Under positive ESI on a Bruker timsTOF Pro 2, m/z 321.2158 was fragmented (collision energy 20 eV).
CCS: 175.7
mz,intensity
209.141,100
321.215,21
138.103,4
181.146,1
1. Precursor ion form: [M+H]+
2. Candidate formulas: C14H24N8O (+3.8 ppm), C11H28N8OS (-6.7 ppm), C9H24F4N8 (+7.9 ppm); 15 CHNOPSFCl formulas within 10 ppm
3. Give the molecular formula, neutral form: C14H24N8O
4. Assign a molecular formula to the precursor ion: C14H25N8O+
5. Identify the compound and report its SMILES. CCCn1nnnc1CN1CCOC(c2nc(C(C)C)n[nH]2)C1
